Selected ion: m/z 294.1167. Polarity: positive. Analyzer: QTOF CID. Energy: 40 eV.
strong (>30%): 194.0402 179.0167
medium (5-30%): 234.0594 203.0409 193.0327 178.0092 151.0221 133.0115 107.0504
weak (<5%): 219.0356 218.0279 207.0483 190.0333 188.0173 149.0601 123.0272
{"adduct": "[M+H]+", "neutral_mass": "293.1086", "precursor_ion": "C15H20NO3S+", "fragments": "234.0594 C12H12NO2S+, 219.0356 C11H9NO2S+, 203.0409 C11H9NOS+, 188.0173 C10H6NOS+, 107.0504 C7H7O+", "formula": "C15H19NO3S", "rdbe": "7", "groups": "methoxy; benzene ring; thiazole", "name": "4-(3,4-dimethoxyphenyl)-2-[(propan-2-yloxy)methyl]-1,3-thiazole", "smiles": "c1cc(OC)c(OC)cc1-c1csc(COC(C)C)n1"}
